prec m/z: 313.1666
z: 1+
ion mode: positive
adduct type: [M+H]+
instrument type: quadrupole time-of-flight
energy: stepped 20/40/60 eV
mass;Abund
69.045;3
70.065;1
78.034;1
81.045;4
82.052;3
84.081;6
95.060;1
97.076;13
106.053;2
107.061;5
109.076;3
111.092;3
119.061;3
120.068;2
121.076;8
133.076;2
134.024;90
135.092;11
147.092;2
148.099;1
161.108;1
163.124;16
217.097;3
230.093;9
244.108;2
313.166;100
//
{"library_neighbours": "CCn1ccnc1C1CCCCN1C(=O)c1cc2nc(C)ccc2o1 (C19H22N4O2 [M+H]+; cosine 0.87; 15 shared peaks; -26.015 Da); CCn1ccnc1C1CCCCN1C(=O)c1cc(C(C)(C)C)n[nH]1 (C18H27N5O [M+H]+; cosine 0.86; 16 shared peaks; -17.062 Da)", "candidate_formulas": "C17H20N4O2 (+2.2 ppm), C9H25ClN8S (-5.8 ppm), C14H24N4O2S (-8.6 ppm), C10H25N4O5P (+9.8 ppm); 31 CHNOPSFCl formulas within 10 ppm", "formula": "C17H20N4O2", "fragments": "230.093 C12H12N3O2+; 163.124 C10H15N2+; 135.092 C8H11N2+; 134.024 C7H4NO2+; 121.076 C7H9N2+; 107.061 C6H7N2+; 97.076 C5H9N2+; 84.081 C5H10N+", "smiles": "n1ccn(CC)c1C1CCCCN1C(=O)c1cc(C#N)oc1C"}
